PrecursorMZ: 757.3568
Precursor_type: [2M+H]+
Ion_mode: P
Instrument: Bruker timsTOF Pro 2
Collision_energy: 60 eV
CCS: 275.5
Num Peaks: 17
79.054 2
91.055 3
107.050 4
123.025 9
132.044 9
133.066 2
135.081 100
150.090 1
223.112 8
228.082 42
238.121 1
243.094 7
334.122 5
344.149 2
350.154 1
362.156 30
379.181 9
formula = C23H23FN2O2
precursor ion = C46H47F2N4O4+
diagnostic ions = 91.055 = benzyl/tropylium
rdbe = 13
smiles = CCOc1cccc(CNCc2cccc(NC(=O)c3ccc(F)cc3)c2)c1
